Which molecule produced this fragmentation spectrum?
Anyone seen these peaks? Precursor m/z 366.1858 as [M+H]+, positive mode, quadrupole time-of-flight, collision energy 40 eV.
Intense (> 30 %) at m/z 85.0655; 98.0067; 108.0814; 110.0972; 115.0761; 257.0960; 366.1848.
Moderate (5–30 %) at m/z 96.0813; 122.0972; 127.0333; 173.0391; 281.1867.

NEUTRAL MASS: 365.1773
FORMULA: C18H27N3O3S
SMILES: O=C(COCC1CCCO1)N(Cc1nccs1)C1CC12CCNCC2
NAME: N-{6-azaspiro[2.5]octan-1-yl}-2-[(oxolan-2-yl)methoxy]-N-[(1,3-thiazol-2-yl)methyl]acetamide
